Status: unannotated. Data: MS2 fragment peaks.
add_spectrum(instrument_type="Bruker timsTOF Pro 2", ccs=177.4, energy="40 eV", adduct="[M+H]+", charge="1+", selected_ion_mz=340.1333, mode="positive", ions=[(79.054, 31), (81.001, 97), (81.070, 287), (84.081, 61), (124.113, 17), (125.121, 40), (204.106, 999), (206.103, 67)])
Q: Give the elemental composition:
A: C15H21N3O4S
Q: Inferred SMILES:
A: CN(Cc1nc(-c2ccoc2)no1)C1CCCCC1S(C)(=O)=O
